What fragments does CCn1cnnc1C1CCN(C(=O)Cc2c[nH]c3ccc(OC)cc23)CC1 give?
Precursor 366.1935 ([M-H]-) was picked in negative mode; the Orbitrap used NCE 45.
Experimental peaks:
strong (>30%): 144.0449
medium (5-30%): 151.0983 351.1696
